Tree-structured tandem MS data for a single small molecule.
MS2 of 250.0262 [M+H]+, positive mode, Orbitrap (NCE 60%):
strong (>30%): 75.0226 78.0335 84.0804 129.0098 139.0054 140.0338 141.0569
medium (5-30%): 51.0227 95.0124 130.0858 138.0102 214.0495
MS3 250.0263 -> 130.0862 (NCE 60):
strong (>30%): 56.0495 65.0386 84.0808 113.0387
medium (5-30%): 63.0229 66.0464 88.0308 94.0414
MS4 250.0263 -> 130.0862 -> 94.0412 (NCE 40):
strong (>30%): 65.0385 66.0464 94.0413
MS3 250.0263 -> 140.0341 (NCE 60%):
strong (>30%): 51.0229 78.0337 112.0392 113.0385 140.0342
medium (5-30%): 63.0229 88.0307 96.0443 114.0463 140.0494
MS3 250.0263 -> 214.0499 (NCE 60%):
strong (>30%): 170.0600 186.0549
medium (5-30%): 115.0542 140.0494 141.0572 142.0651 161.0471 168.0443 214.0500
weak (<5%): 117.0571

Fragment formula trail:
C12H9ClNO3+ -(C6H3Cl)-> C6H6NO3+
C12H9ClNO3+ -(ClH)-> C12H8NO3+
Q: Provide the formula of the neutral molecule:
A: C12H8ClNO3
Q: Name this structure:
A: 1-(3-chlorophenyl)-6-oxo-1,6-dihydropyridine-3-carboxylic acid
Q: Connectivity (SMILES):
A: O=C(O)c1ccc(=O)n(-c2cccc(Cl)c2)c1
